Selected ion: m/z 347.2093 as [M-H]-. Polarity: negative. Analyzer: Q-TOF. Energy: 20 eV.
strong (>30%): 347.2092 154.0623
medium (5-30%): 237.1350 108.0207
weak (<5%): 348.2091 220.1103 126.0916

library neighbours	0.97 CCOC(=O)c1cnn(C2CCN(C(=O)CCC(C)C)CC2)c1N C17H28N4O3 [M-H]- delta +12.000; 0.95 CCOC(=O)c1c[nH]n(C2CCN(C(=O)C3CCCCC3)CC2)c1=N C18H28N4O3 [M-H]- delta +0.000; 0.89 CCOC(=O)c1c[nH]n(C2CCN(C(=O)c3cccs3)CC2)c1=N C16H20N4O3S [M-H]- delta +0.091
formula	C18H28N4O3
fragments	237.1350 C11H17N4O2-; 220.1103 C11H14N3O2-; 154.0623 C6H8N3O2-; 108.0207 C4H2N3O-
smiles	CCOC(=O)c1c[nH]n(C2CCN(C(=O)CC3CCCC3)CC2)c1=N
